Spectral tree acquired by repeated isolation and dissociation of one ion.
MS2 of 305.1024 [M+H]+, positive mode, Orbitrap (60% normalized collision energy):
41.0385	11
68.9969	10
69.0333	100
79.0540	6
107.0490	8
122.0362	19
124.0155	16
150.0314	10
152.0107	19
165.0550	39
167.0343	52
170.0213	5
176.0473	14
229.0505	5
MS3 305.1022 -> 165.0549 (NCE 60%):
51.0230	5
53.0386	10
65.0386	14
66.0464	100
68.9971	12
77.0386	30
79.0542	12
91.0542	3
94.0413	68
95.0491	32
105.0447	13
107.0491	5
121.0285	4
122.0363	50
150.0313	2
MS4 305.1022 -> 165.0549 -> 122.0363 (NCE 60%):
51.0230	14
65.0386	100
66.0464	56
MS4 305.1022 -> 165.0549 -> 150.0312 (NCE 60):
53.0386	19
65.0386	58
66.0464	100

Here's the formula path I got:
C16H17O6+ -(C7H8O3)-> C9H9O3+ -(C2H3O)-> C7H6O2+
C16H17O6+ -(C7H8O3)-> C9H9O3+ -(CH3)-> C8H6O3+
Q: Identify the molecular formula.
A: C16H16O6
Q: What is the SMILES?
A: c1c(OC)cc2c(c1O)C(=O)C1(O2)C(OC)=CC(=O)CC1C
